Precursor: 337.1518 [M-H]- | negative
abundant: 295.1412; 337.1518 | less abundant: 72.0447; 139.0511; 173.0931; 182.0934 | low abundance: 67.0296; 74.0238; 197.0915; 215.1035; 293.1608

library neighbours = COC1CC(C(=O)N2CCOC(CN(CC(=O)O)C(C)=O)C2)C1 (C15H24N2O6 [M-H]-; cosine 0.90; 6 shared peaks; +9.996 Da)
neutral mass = 338.1590
formula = C15H22N4O5
fragments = 295.1412 C13H19N4O4-; 182.0934 C8H12N3O2-; 173.0931 C7H13N2O3-; 139.0511 C6H7N2O2-; 72.0447 C3H6NO-
neutral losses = C2H2O (ketene) to 295.1412
rdbe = 7
smiles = C1COC(CN(CC(=O)O)C(C)=O)CN1C(=O)C(C)n1cccn1
instrument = Bruker timsTOF Pro 2
collision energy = stepped 20/40/60 eV
ccs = 186.8
